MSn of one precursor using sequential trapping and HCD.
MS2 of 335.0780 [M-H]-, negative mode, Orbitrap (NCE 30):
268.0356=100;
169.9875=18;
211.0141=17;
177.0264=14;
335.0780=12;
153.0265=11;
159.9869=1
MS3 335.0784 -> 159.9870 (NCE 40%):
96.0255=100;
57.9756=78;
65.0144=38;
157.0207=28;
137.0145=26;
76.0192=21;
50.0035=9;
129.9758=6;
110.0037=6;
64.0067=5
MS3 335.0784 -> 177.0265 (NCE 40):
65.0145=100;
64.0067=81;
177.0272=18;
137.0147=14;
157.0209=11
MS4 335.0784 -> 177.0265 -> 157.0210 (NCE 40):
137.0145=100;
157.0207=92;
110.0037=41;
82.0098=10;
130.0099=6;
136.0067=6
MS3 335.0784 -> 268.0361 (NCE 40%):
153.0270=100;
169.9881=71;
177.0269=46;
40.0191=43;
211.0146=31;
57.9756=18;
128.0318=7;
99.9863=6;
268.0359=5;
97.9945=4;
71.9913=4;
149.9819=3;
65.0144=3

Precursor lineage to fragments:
C15H13F2N4OS- -(C4H5N)-> C11H8F2N3OS-
{"formula": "C15H14F2N4OS", "smiles": "c1(Nc2nc(C(=O)N(C)CC(C)C#N)cs2)cc(F)cc(F)c1"}
